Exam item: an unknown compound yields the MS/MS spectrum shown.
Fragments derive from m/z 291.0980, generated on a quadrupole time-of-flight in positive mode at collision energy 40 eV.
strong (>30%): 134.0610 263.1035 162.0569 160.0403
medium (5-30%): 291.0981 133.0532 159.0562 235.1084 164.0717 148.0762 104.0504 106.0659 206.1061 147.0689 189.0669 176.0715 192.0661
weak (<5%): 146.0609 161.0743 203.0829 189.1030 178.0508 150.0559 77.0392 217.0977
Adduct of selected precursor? [M+H]+. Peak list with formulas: 263.1035 C13H15N2O4+, 162.0569 C9H8NO2+, 160.0403 C9H6NO2+, 134.0610 C8H8NO+, 133.0532 C8H7NO+. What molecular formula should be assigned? C14H14N2O5. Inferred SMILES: Cc1ccc2oc(C(=O)N3CCOC(C(=O)O)C3)cc2n1.
